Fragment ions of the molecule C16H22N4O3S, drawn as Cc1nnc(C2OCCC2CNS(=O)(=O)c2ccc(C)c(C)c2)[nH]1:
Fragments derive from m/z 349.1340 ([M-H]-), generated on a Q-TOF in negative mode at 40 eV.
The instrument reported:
# m/z | 相対強度 (%)
184.043 | 100
122.073 | 9
120.082 | 19
Ion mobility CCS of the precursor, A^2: 182.9
